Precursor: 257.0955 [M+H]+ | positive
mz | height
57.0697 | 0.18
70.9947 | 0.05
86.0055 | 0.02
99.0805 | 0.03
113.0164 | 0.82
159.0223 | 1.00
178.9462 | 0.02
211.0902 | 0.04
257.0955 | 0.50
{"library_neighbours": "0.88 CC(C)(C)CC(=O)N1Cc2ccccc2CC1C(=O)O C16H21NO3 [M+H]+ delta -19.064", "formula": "C11H16N2O3S", "diagnostic_ions": "57.0697 = butyl cation", "smiles": "CC(C)(C)CC(=O)Nc1nc(CC(=O)O)cs1", "instrument": "Orbitrap ID-X", "collision_energy": "stepped or merged NCE 15/20/60"}
